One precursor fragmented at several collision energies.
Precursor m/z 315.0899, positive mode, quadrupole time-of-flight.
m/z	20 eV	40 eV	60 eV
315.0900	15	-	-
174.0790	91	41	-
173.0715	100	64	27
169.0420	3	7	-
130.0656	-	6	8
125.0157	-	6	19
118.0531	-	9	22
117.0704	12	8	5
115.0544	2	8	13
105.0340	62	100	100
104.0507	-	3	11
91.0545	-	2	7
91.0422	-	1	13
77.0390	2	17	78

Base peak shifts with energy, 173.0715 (C10H9N2O+) first, then 105.0340 (C7H5O+) at the top of the ramp.
Adduct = [M+H]+
Fragments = 174.0790 C10H10N2O+, 173.0715 C10H9N2O+, 125.0157 C7H6Cl+, 118.0531 C7H6N2+, 117.0704 C9H9+, 115.0544 C9H7+, 105.0340 C7H5O+, 77.0390 C6H5+
Formula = C17H15ClN2O2
Smiles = c1(-c2nnc(C(C)Oc3ccc(Cl)c(C)c3)o2)ccccc1
